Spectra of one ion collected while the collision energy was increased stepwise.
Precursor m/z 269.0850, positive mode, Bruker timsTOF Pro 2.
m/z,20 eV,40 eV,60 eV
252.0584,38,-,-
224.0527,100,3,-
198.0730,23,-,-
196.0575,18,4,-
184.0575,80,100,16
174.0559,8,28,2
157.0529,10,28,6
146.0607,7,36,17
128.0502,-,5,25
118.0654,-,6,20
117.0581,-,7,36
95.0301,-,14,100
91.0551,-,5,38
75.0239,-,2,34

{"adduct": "[M+H]+", "fragments": "252.0584 C11H8F2N3O2+", "formula": "C11H10F2N4O2", "smiles": "Cc1c(C(N)=O)nnn1-c1ccc(OC(F)F)cc1", "name": "1-[4-(difluoromethoxy)phenyl]-5-methyl-1H-1,2,3-triazole-4-carboxamide"}
